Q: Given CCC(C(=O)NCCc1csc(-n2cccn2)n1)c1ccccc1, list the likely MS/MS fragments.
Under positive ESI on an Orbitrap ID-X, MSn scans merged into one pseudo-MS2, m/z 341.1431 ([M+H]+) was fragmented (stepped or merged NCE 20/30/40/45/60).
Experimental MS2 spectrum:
178.0432 100.0 C8H8N3S+; 91.0540 65.3 C7H7+; 166.0432 53.9 C7H8N3S+; 341.1426 35.9 C18H21N4OS+; 44.9793 26.4; 119.0853 25.6 C9H11+; 85.0105 24.4; 195.0697 24.0 C8H11N4S+; 70.9948 21.9; 65.0385 20.7; 138.0369 19.7; 145.0633 15.7; 98.0057 14.0 C4H4NS+; 71.9901 12.1; 97.0395 9.7; 134.0711 8.1; 323.1325 6.4 C18H19N4S+; 133.0633 6.3; 73.0105 5.9; 99.0136 5.6 C4H5NS+
